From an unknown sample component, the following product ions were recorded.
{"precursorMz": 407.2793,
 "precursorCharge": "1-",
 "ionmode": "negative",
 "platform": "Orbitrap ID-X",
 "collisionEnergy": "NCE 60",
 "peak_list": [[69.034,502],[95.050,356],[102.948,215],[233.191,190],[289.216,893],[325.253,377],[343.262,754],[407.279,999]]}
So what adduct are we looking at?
[M-H]-
Which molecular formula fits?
C24H40O5
NPClassifier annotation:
Terpenoids > Steroids
Propose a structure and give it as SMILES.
CC(CCC(=O)O)C1CCC2C3C(O)CC4CC(O)CCC4(C)C3CC(O)C12C
Anyone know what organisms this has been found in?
Homo sapiens, Caenorhabditis elegans
